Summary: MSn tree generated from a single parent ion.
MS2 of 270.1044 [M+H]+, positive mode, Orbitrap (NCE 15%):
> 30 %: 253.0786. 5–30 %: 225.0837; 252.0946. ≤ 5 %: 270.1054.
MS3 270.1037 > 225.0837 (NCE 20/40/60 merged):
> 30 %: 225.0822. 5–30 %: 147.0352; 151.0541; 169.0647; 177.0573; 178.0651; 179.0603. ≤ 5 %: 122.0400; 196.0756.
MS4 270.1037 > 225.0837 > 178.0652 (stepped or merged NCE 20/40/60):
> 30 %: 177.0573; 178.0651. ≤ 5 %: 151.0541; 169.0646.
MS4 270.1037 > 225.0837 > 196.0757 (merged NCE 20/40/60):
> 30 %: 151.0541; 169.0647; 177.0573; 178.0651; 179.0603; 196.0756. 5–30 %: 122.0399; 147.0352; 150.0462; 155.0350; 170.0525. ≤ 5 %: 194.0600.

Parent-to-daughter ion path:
C15H13FN3O+ -(CH3NO)-> C14H10FN2+ -(CH2FN)-> C13H8N+
1. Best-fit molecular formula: C15H12FN3O
2. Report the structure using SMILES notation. c12c(F)cccc1C(c1ccccc1)=NC(N)C(=O)N2
